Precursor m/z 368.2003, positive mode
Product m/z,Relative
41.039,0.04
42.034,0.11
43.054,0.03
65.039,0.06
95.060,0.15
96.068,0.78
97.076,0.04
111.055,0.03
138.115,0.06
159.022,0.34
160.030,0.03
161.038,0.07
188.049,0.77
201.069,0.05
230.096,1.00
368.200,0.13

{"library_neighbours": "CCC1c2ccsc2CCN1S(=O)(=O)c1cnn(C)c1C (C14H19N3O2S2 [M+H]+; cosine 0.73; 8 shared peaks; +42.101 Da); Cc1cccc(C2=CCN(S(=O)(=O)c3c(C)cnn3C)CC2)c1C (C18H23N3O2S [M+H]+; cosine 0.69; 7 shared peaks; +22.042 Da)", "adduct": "[M+H]+", "formula": "C18H29N3O3S", "smiles": "Cc1nn(C(C)C)c(C)c1S(=O)(=O)N1CC2(CCOCC2)C1C1CC1", "instrument": "Orbitrap ID-X, MSn scans merged into one pseudo-MS2", "collision_energy": "NCE 20/30/40/60 merged"}
